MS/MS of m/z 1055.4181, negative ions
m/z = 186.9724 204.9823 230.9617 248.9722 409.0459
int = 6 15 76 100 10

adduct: [M-H]-
formula: C52H74Cl2O18
precursor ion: C52H73Cl2O18-
class: Phenylpropanoids and polyketides > Macrolides and analogues
np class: Polyketides > Macrolides
groups: ester, lactone, phenol, alcohol, methoxy, benzene ring, aryl chloride
smiles: CCc1c(Cl)c(O)c(Cl)c(O)c1C(=O)OC1C(C)OC(OCC2=CC=CCC(O)C(C)=CC(CC)C(OC3OC(C)(C)C(OC(=O)C(C)C)C(O)C3O)C(C)=CC(C)=CCC(C(C)O)OC2=O)C(OC)C1O
name: Fidaxomicin
instrument: Orbitrap ID-X
collision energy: NCE 30%
